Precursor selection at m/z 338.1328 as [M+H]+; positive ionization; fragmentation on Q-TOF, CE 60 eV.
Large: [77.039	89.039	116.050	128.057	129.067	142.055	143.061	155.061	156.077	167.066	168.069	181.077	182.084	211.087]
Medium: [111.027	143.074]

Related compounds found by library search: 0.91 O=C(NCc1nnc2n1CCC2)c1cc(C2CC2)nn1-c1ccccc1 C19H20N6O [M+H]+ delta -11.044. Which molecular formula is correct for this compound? C19H19N3OS. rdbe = 12. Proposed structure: O=C(NCCc1cccs1)c1cc(C2CC2)nn1-c1ccccc1.
